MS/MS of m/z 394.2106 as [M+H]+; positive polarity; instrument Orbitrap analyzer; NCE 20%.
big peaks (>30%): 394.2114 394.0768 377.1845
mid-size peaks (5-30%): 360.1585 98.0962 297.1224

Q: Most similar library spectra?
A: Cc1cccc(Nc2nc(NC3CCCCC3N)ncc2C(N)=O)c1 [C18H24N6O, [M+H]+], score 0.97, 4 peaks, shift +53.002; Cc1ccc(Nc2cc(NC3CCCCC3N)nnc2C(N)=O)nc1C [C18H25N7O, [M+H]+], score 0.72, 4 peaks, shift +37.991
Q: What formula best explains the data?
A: C19H23N9O
Q: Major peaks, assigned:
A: 377.1845 C19H21N8O+, 360.1585 C19H18N7O+, 297.1224 C13H13N8O+
